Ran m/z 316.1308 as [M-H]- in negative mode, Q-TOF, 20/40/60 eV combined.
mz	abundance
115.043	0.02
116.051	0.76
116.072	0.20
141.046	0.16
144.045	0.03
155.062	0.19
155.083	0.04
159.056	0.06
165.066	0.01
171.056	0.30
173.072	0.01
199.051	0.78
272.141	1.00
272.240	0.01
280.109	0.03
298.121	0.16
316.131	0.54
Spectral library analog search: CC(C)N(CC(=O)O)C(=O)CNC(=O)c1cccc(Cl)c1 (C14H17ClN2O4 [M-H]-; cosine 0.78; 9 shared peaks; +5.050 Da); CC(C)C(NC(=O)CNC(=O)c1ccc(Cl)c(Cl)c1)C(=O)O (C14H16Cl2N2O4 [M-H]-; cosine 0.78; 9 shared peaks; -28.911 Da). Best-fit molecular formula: C16H19N3O4. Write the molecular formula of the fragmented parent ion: C16H18N3O4-. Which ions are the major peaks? 272.141 C15H18N3O2-, 199.051 C11H7N2O2-, 116.051 C8H6N-. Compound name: 2-{2-[(1H-indol-2-yl)formamido]-N-(propan-2-yl)acetamido}acetic acid. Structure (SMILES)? CC(C)N(CC(=O)O)C(=O)CNC(=O)c1cc2ccccc2[nH]1.
